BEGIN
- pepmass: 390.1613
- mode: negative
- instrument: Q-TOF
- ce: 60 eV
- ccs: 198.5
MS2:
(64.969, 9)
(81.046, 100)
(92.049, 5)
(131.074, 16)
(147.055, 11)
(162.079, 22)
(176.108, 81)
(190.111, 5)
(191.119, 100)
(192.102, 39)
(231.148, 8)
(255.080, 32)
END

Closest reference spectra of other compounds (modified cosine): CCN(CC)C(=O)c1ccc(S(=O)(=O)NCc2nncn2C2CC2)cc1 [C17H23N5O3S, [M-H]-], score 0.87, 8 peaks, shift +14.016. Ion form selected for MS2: [M-H]-. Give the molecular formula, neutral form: C18H25N5O3S. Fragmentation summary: 255.080 C11H15N2O3S-, 176.108 C11H14NO-, 131.074 C9H9N-, 81.046 C4H5N2-, 64.969 HO2S-. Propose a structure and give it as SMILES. C(=O)(c1ccc(S(=O)(=O)NCc2nnc(C)n2C2CC2)cc1)N(CC)CC.
